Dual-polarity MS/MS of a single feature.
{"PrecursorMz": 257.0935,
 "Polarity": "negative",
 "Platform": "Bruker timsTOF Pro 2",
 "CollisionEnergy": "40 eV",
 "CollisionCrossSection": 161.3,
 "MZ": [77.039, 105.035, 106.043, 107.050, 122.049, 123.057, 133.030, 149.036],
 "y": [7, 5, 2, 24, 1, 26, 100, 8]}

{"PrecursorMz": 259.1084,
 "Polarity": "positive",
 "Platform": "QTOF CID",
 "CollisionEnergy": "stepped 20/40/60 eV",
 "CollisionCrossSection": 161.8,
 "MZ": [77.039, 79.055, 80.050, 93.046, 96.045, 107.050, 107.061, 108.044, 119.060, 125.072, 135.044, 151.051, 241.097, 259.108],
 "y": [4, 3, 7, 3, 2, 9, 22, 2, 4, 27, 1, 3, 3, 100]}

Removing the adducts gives 258.1008 from 257.0935 as [M-H]-, 258.1011 from 259.1084 as [M+H]+.
1. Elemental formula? C14H14N2O3
2. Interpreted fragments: from the [M+H]+ precursor, 125.072 C6H9N2O+, 119.060 C7H7N2+, 107.061 C6H7N2+, 107.050 C7H7O+, 80.050 C5H6N+
3. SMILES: Cc1cc(NC(=O)Cc2ccccc2O)c[nH]c1=O
